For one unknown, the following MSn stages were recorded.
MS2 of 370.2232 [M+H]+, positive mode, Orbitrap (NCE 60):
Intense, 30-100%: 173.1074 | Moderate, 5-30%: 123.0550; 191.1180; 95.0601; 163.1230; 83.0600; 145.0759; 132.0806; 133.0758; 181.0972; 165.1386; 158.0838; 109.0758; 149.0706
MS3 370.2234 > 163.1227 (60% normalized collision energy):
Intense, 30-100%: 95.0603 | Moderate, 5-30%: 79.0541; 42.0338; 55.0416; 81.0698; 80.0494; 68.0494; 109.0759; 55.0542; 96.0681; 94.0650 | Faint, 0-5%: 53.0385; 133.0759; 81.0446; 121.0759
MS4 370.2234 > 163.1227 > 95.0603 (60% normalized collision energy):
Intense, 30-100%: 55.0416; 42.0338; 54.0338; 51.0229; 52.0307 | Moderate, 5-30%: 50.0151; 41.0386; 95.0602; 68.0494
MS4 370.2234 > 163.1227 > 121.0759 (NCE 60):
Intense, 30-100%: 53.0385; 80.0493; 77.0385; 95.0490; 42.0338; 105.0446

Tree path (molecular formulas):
C20H28N5O2+ -(C10H13N3O2)-> C10H15N2+ -(C5H8)-> C5H7N2+
C20H28N5O2+ -(C10H13N3O2)-> C10H15N2+ -(C3H6)-> C7H9N2+
- What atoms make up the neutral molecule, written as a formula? C20H27N5O2
- SMILES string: Cn1cc(C(=O)Nc2ccc(N3CCOCC3)cn2)c(C2CCCCC2)n1
